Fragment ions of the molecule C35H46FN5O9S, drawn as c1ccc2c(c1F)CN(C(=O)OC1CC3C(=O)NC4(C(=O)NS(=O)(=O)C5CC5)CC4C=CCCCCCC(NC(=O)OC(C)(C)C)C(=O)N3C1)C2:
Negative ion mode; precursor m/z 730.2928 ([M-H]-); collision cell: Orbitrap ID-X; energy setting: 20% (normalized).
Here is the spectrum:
above 30% of base peak	120.0118, 730.2902
5-30%	180.0457, 428.2169
below 5%	310.1538, 535.1966, 549.2358, 630.2390
